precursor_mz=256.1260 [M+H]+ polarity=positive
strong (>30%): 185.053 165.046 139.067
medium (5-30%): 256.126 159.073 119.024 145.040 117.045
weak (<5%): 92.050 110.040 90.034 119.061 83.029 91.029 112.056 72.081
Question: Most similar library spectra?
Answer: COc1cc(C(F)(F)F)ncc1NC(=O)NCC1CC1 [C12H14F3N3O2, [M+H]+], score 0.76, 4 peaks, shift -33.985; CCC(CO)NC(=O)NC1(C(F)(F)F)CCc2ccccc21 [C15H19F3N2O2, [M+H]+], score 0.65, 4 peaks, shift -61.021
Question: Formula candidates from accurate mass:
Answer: C14H19ClFN (-1.1 ppm), C12H15F2N3O (+1.6 ppm), C10H20F2NO2P (-4.9 ppm), C8H22N3O2PS (+6.6 ppm); 12 CHNOPSFCl formulas within 10 ppm
Question: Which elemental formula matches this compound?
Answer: C12H15F2N3O
Question: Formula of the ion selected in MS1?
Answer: C12H16F2N3O+
Question: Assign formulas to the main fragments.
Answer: 185.053 C8H7F2N2O+, 165.046 C8H6FN2O+, 159.073 C7H9F2N2+, 145.040 C8H5N2O+, 139.067 C7H8FN2+
Question: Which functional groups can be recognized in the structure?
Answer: urea; pyridine
Question: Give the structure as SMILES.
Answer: Cc1cc(NC(=O)NC2CC2C)cnc1C(F)F
Question: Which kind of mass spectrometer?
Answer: Bruker timsTOF Pro 2
Question: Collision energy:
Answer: stepped 20/40/60 eV
Question: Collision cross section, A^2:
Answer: 158.5
